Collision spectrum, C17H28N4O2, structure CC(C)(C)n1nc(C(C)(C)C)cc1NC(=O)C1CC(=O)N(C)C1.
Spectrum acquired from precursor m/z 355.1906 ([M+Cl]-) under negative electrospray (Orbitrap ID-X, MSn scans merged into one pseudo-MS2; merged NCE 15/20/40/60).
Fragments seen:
124.040;13 C6H6NO2-
138.104;100 C7H12N3-
164.083;11 C8H10N3O-
263.151;71 C13H19N4O2-
319.214;66 C17H27N4O2-
